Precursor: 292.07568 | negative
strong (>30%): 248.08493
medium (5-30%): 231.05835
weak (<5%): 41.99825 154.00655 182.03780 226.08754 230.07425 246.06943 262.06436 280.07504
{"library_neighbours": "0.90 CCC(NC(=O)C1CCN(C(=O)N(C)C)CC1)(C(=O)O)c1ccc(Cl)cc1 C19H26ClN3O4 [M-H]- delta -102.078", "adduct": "[M-H]-", "formula": "C15H16ClNO3", "neutral_losses": "CO2 (carbon dioxide) to 248.08493", "smiles": "O=C(CC1C=CCC1)NC(C(=O)O)c1ccc(Cl)cc1", "instrument": "Orbitrap ID-X", "collision_energy": "NCE 15"}
